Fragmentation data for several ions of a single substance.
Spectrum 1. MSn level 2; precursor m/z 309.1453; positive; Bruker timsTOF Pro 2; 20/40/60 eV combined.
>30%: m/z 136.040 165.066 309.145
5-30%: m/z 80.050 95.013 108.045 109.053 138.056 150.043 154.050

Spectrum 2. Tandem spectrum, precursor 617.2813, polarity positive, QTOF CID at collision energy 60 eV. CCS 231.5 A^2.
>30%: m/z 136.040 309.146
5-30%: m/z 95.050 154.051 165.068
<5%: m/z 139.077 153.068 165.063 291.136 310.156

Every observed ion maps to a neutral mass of 308.1380 from 309.1453 as [M+H]+, 308.1370 from 617.2813 as [2M+H]+.
Formula: C15H20N2O5
Fragments: from the [M+H]+ precursor, 165.066 C8H9N2O2+; 150.043 C7H6N2O2+; 136.040 C7H6NO2+; 109.053 C6H7NO+; 108.045 C6H6NO+
Smiles: Cn1cc(C(=O)NCC(C(=O)O)C2CCOCC2)ccc1=O
Name: 3-[(1-methyl-6-oxo-1,6-dihydropyridin-3-yl)formamido]-2-(oxan-4-yl)propanoic acid
